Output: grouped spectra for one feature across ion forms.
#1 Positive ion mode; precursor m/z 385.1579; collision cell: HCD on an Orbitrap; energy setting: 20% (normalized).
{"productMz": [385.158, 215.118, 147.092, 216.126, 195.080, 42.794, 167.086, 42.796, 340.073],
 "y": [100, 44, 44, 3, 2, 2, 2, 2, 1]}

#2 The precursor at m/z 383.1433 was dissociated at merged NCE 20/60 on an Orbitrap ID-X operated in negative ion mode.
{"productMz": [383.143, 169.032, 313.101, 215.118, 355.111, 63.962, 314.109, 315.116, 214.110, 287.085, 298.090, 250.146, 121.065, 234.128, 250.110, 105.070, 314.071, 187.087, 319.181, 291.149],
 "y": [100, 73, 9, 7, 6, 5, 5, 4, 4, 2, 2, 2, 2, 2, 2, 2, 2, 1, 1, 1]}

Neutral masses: 384.1506 from 385.1579 as [M+H]+, 384.1506 from 383.1433 as [M-H]-.
Candidate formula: C21H24N2O3S. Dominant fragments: from the [M-H]- precursor, 355.111 C19H19N2O3S-; 313.101 C17H17N2O2S-; 215.118 C13H15N2O-; 169.032 C8H9O2S-; 63.962 O2S-. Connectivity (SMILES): Cc1ccc(S(=O)(=O)Nc2ccc3c(c2)CCCN3C(=O)C2CC2)cc1C.
